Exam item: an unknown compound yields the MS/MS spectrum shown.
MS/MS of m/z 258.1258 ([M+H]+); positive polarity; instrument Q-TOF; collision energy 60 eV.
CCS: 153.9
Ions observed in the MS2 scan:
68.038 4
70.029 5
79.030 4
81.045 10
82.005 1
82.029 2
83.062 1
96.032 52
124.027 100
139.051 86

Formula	C11H16FN3O3
Smiles	COc1cc(C(=O)N2CCOC(CF)C2)nn1C
